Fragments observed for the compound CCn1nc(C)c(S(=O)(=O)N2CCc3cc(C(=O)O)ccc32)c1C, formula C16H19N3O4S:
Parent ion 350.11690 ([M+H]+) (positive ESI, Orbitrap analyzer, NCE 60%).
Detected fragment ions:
70.06485 12
72.04411 8
96.06797 13
97.07577 11
108.08061 8
109.07583 94
118.06493 22
124.09934 100
125.10716 7
146.06004 7
162.05508 14
163.06291 15
